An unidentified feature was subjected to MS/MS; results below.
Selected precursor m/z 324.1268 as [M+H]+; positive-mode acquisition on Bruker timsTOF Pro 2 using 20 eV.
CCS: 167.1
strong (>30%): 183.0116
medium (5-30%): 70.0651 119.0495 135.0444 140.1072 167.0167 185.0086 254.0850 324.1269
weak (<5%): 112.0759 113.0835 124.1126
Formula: C16H21NO4S
Smiles: O=S(=O)(c1ccc2c(c1)CCO2)N(CC1CCOC1)C1CC1
Name: N-cyclopropyl-N-[(oxolan-3-yl)methyl]-2,3-dihydro-1-benzofuran-5-sulfonamide
